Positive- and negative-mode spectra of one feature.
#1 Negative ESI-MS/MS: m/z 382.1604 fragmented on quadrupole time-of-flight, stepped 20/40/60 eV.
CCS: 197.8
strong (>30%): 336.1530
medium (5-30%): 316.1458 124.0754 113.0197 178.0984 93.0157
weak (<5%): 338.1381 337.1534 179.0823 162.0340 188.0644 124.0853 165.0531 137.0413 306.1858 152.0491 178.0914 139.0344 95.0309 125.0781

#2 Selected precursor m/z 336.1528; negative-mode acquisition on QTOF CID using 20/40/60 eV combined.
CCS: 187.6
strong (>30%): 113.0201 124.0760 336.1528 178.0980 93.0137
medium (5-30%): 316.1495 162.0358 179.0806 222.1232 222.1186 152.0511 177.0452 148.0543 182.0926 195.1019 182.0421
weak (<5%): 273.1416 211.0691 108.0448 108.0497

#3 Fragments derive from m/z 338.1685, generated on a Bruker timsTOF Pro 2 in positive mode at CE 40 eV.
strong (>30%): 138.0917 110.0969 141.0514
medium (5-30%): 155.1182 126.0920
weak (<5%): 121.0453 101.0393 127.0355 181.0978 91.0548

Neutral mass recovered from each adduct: 337.1622 from 382.1604 as [M+HCOO]-; 337.1601 from 336.1528 as [M-H]-; 337.1612 from 338.1685 as [M+H]+.
{"formula": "C17H21F2N3O2", "fragments": "from the [M+HCOO]- precursor, 336.1530 C17H20F2N3O2-, 316.1458 C17H19FN3O2-, 178.0984 C9H12N3O-, 124.0754 C7H10NO-, 113.0197 C6H3F2-", "smiles": "CC(NC(=O)NCc1nc(C(C)(C)C)co1)c1cccc(F)c1F"}
